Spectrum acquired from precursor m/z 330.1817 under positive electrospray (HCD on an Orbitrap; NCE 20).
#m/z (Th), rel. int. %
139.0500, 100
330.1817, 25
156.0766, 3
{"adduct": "[M+H]+", "formula": "C18H23N3O3", "groups": "amide; methoxy; benzene ring; pyrazole", "smiles": "COc1nn(C)cc1C(=O)NCC1(c2ccccc2)CCOCC1"}
